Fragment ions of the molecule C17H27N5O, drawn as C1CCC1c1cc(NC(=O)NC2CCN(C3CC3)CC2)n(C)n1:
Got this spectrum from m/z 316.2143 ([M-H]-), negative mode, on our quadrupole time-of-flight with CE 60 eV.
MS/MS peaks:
107.050 77, 120.056 5 C6H6N3-, 122.072 100 C6H8N3-, 135.081 3, 150.104 14 C8H12N3-
CCS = 195.5
